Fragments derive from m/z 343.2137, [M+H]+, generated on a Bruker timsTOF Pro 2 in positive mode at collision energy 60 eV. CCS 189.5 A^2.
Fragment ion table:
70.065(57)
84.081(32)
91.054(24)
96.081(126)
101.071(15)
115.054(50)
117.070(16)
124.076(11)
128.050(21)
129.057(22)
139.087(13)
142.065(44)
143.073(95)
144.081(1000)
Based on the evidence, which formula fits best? C19H26N4O2
What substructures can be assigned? amide; tertiary amine; benzene ring; indole; piperidine
SMILES: CNC(=O)CN1CCC(NC(=O)Cc2c[nH]c3cc(C)ccc23)CC1
